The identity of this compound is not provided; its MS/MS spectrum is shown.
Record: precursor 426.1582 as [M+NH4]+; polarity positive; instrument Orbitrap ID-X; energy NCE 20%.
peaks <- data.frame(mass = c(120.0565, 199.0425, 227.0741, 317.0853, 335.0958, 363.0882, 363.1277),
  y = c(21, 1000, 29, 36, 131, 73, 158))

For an [M+NH4]+ ion, the uncharged species has mass 426.1582 - 18.0338 = 408.1244 Da.
96 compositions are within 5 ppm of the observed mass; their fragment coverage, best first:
C20H24O7S +0.2 ppm, 100%
C14H23ClFN6O3P +0.5 ppm, 100%
C15H21N8O2PS -0.5 ppm, 100%
Parsimony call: C20H24O7S (+0.2 ppm, RDBE 9) beats C15H21N8O2PS, which covers the fragments equally but needs more heteroatom kinds.
Formulas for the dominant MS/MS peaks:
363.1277 C19H23O5S+, loss of CH5NO2
363.0882 C18H19O6S+, loss of C2H9NO
335.0958 C17H19O5S+, loss of C3H9NO2
317.0853 C17H17O4S+, loss of C3H11NO3
199.0425 C9H11O3S+, loss of C11H17NO4
The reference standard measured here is Tesaglitazar, C20H24O7S, CCOC(Cc1ccc(OCCc2ccc(OS(C)(=O)=O)cc2)cc1)C(=O)O.
